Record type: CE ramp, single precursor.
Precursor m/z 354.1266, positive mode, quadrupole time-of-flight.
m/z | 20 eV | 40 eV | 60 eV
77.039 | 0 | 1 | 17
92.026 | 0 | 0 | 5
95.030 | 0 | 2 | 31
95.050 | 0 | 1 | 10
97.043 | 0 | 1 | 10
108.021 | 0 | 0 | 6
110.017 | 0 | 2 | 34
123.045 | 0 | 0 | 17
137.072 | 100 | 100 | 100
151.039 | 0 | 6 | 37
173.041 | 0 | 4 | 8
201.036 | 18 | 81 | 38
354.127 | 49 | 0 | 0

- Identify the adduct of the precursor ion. [M+H]+
- Interpreted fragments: 201.036 C9H7F2O3+, 151.039 C8H7O3+, 123.045 C7H7O2+, 77.039 C6H5+
- Which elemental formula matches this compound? C16H17F2N3O4
- Give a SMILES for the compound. COc1ccc(C(=O)NCc2cc3n(n2)CCCO3)cc1OC(F)F
